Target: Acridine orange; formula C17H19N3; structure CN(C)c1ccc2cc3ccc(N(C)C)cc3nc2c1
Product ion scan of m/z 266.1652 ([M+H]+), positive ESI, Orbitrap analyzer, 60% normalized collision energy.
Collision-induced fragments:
#Product m/z;norm. int.;annotation
222.116;0.10;C15H14N2+
223.124;0.04;C15H15N2+
250.134;1.00;C16H16N3+
251.142;0.04;C16H17N3+
266.166;0.17;C17H20N3+
